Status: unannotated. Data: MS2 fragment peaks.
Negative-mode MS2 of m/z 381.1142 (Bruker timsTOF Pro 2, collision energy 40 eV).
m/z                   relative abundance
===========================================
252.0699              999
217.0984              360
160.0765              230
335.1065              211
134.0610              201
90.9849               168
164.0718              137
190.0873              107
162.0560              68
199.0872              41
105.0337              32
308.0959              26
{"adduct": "[M+HCOO]-", "formula": "C16H20N2O4S", "rdbe": "8", "smiles": "c1cc(C(=O)NC2CC2)ccc1C(=O)N(C)C1CCS(=O)(=O)C1"}
